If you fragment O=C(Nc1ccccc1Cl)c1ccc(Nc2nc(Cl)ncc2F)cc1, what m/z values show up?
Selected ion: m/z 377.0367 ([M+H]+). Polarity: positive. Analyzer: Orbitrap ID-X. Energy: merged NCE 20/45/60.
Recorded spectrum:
**short (below 5%)** 154.005 [C7H5ClNO+] / 161.051 / 168.056 [C10H6N3+] / 186.046 [C10H5FN3+] / 214.042 [C13H9ClN+]
**medium (5-30%)** 126.010 [C6H5ClN+] / 187.054 / 188.062 [C10H7FN3+] / 224.038 [C10H8ClFN3+]
**tall (above 30% of base peak)** 222.023 [C10H6ClFN3+] / 250.018 [C11H6ClFN3O+] / 377.036 [C17H12Cl2FN4O+]
